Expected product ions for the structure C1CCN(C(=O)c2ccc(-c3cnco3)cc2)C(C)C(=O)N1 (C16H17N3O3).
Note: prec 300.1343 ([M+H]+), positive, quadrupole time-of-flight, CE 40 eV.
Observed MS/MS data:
+++ (> 30 %) at m/z 172.0396.
++ (5–30 %) at m/z 229.0970	144.0446	116.0497	89.0388.
+ (≤ 5 %) at m/z 117.0337.
CCS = 170.8
